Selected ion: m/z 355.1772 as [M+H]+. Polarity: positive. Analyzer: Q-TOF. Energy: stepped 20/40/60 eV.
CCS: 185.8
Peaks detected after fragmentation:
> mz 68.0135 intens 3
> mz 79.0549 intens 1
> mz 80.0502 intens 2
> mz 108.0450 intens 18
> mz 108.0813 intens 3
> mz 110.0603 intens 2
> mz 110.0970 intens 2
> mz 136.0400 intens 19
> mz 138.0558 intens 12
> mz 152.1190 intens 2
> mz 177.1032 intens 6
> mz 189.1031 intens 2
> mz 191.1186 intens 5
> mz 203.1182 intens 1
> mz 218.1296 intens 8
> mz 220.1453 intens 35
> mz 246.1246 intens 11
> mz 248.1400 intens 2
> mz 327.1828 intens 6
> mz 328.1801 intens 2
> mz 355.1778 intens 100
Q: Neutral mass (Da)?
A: 354.1692
Q: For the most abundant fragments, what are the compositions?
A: 220.1453 C12H18N3O+; 136.0400 C7H6NO2+; 108.0450 C6H6NO+
Q: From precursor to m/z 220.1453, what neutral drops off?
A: C7H5NO2
Q: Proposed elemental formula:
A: C19H22N4O3
Q: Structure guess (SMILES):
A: C1N(C(=O)c2conc2C2CC2)CC2CCCC12c1nnc(C2CC2)o1
